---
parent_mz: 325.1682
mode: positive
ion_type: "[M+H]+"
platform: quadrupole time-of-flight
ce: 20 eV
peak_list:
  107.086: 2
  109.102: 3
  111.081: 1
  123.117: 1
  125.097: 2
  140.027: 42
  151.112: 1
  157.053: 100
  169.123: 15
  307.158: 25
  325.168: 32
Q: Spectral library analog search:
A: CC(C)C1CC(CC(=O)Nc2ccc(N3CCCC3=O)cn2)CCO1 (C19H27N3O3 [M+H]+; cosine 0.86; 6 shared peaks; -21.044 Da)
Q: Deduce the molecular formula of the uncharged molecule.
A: C17H25ClN2O2
Q: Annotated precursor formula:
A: C17H26ClN2O2+
Q: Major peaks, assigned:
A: 307.158 C17H24ClN2O+; 169.123 C10H17O2+; 157.053 C7H10ClN2+; 140.027 C7H7ClN+
Q: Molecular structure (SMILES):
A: CC(NC(=O)CC1CCOC(C(C)C)C1)c1ccc(Cl)cn1
